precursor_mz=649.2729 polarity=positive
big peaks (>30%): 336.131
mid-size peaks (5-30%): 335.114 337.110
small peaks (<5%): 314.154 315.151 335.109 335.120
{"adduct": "[2M+Na]+", "neutral_mass": "313.1426", "formula": "C17H19N3O3", "instrument": "Bruker timsTOF Pro 2", "collision_energy": "20 eV", "ccs": "236.8"}
